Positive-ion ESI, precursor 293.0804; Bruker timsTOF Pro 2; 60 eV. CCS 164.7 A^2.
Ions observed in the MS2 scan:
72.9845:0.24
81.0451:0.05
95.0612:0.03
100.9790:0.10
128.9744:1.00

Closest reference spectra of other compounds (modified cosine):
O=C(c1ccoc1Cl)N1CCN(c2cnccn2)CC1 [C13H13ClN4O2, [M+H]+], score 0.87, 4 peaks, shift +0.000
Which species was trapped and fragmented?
[M+H]+
Which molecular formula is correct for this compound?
C13H13ClN4O2
Identify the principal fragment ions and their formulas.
128.9744 C5H2ClO2+; 100.9790 C4H2ClO+; 72.9845 C3H2Cl+
What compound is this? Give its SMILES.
O=C(c1ccc(Cl)o1)N1CCN(c2cnccn2)CC1
